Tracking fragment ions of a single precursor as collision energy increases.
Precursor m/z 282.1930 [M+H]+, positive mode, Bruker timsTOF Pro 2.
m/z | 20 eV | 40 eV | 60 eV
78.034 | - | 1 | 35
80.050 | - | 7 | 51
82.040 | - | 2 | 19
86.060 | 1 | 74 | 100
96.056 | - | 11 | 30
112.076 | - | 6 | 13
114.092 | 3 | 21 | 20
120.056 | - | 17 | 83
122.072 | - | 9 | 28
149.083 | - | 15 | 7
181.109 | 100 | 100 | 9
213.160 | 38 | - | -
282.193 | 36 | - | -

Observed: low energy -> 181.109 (C8H13N4O+) base peak; high energy -> 86.060 (C4H8NO+) base peak.
1. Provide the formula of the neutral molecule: C13H23N5O2
2. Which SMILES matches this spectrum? CCN(C)C(=O)CCN1CC(OC)CC1c1ncn[nH]1
